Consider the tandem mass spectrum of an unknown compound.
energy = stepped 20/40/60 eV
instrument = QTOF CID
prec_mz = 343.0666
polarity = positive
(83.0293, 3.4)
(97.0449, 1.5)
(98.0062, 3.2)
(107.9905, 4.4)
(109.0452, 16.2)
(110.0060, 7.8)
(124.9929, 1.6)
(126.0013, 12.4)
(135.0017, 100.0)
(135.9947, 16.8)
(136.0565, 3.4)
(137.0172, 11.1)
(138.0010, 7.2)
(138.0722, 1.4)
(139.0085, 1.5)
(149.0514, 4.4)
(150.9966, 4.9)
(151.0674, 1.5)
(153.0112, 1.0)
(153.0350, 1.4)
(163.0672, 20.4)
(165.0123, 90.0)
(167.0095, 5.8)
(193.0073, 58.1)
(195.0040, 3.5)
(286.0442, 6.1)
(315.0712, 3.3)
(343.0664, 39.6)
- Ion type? [M+H]+
- Assigned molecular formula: C16H11FN4O2S
- Annotated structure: Cc1ccc(-c2noc(Cn3cnc4sccc4c3=O)n2)cc1F
- Annotated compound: 3-{[3-(3-fluoro-4-methylphenyl)-1,2,4-oxadiazol-5-yl]methyl}-3H,4H-thieno[2,3-d]pyrimidin-4-one
